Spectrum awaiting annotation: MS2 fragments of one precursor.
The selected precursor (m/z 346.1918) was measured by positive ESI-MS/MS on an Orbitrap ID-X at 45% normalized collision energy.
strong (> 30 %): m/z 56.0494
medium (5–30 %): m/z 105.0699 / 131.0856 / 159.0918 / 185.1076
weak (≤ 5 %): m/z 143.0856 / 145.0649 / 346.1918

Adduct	[M+H]+
Formula	C22H23N3O
Smiles	Cc1cccc(CC(=O)N2CC(n3c(C4CC4)nc4ccccc43)C2)c1
